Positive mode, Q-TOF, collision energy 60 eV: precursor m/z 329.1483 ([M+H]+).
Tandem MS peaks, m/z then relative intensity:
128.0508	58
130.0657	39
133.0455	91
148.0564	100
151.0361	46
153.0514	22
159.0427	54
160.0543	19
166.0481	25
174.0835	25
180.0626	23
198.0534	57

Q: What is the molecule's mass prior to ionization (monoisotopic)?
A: 328.1399
Q: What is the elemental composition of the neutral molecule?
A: C16H19F3N2O2
Q: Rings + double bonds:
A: 7
Q: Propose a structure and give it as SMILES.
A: C=CCNC(=O)CN1CCOC(c2ccccc2C(F)(F)F)C1
